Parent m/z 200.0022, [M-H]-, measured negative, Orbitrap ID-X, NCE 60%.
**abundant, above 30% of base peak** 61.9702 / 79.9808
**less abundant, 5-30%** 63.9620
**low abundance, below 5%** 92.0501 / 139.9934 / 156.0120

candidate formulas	C10H4ClN3 (+0.5 ppm), C7H7NO4S (-0.5 ppm), C5HF2N5O2 (-1.8 ppm); 5 CHNOPSFCl formulas within 5 ppm
formula	C7H7NO4S
fragments	79.9808 H2NO2S-, 63.9620 O2S-, 61.9702 NOS-
smiles	NS(=O)(=O)c1ccc(C(=O)O)cc1
name	4-Sulfamoylbenzoic acid
